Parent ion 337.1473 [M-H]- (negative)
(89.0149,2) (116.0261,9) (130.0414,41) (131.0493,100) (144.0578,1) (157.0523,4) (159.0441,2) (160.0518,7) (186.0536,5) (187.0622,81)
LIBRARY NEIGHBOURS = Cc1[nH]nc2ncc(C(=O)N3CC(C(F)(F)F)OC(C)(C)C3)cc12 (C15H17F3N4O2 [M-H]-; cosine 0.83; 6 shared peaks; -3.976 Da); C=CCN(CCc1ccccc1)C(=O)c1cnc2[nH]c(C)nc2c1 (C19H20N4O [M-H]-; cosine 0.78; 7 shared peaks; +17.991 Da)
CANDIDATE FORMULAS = C19H19FN4O (+0.8 ppm), C9H17F3N10O (+2.0 ppm), C13H24ClFN4O3 (+7.3 ppm); 49 CHNOPSFCl formulas within 10 ppm
FORMULA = C19H19FN4O
RDBE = 12
SMILES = Cc1nc2cc(C(=O)N(C)C(c3ccc(F)cc3)C3CC3)cnc2[nH]1
INSTRUMENT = Bruker timsTOF Pro 2
COLLISION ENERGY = 60 eV
CCS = 186.9
